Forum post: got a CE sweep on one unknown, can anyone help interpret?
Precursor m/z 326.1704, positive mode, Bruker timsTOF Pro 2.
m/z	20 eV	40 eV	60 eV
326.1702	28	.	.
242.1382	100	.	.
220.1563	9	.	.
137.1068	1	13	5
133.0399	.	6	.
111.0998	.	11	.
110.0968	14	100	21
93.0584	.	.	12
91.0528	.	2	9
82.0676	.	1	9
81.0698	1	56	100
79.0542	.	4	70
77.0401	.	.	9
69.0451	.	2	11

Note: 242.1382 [C11H17N5Na+] is the top peak at low CE, replaced by 81.0698 [C6H9+] once the energy is high.
1. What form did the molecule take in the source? [M+Na]+
2. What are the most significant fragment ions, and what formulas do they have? 242.1382 C11H17N5Na+, 137.1068 C8H13N2+, 110.0968 C7H12N+, 81.0698 C6H9+, 79.0542 C6H7+, 69.0451 C3H5N2+
3. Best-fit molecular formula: C14H21N7O
4. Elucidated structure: Cc1nc(C2(NCc3nnnn3C3CC3)CCCCC2)no1
5. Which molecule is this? N-[(1-cyclopropyl-1H-1,2,3,4-tetrazol-5-yl)methyl]-1-(5-methyl-1,2,4-oxadiazol-3-yl)cyclohexan-1-amine
